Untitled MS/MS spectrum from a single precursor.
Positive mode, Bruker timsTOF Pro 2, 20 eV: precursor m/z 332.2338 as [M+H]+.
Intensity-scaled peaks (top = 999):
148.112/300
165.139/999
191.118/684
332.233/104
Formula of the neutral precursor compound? C19H29N3O2. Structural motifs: urea, pyridine. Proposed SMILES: CC(C)CC(NC(=O)NC1CCOC(C2CC2)C1)c1ccccn1.
